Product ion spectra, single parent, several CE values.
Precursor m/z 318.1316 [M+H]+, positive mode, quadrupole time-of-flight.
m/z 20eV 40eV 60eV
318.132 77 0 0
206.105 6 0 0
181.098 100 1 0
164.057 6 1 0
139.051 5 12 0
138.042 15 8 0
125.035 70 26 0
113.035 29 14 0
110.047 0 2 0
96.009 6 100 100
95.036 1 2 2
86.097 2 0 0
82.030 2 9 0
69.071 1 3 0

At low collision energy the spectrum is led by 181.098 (C9H13N2O2+); at high energy, 96.009 (C4H2NO2+) takes over.
Fragments	181.098 C9H13N2O2+; 139.051 C6H7N2O2+; 138.042 C4H4N5O+; 125.035 C5H5N2O2+; 113.035 C4H5N2O2+; 96.009 C4H2NO2+
Formula	C13H15N7O3
Smiles	CC(C)CC(NC(=O)c1ccon1)c1nc(-c2nnc[nH]2)no1
